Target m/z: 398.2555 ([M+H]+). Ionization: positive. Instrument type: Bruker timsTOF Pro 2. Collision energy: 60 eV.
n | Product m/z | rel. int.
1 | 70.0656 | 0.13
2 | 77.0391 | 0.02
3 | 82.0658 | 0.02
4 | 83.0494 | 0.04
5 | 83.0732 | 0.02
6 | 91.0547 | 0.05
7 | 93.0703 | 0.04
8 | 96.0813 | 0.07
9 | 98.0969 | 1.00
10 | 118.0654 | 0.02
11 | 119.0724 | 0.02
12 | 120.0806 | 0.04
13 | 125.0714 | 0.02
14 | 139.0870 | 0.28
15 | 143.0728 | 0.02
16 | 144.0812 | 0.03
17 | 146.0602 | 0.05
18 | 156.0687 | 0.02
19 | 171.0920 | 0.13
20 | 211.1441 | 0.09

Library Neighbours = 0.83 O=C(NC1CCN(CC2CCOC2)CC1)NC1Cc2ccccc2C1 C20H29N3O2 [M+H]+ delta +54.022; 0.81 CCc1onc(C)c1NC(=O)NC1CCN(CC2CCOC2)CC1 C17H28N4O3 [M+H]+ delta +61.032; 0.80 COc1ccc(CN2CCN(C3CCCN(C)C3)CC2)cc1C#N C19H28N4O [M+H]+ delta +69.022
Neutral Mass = 397.2478
Candidate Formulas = C22H31N5O2 (+1.1 ppm), C19H32FN5O3 (-1.7 ppm), C17H37FN3O4P (-5.9 ppm); 34 CHNOPSFCl formulas within 10 ppm
Formula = C22H31N5O2
Diagnostic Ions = 91.0547 = benzyl/tropylium
Smiles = O=C(NCc1ccc(Cn2cccn2)cc1)NC1CCN(CC2CCOC2)CC1
